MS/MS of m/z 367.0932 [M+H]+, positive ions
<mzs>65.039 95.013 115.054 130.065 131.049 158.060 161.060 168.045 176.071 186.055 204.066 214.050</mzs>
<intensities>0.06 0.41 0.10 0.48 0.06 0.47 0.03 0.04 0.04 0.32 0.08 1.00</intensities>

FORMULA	C19H14N2O6
FRAGMENTS	214.050 C12H8NO3+, 186.055 C11H8NO2+, 158.060 C10H8NO+, 95.013 C5H3O2+, 65.039 C5H5+
SMILES	O=C(Nc1ccc(O)c(C(=O)O)c1)c1cccc(NC(=O)c2ccco2)c1
INSTRUMENT	Orbitrap ID-X
COLLISION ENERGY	NCE 60
